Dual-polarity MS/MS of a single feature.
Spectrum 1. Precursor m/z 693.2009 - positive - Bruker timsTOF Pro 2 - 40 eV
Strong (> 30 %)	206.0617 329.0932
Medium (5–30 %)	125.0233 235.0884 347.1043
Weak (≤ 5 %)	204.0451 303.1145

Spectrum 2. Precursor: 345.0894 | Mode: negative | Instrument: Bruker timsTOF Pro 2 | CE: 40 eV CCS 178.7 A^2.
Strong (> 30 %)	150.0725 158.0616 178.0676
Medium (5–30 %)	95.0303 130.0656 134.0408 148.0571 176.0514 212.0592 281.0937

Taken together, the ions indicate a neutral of 346.0968 from 693.2009 as [2M+H]+, 346.0967 from 345.0894 as [M-H]-.
- Assigned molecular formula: C17H15FN2O5
- Assigned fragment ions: from the [2M+H]+ precursor, 347.1043 C17H16FN2O5+; 329.0932 C17H14FN2O4+; 206.0617 C11H9FNO2+; 125.0233 C6H5O3+
- Can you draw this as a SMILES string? O=C(O)c1ccc(CNC(=O)c2cc(N3CCCC3=O)ccc2F)o1
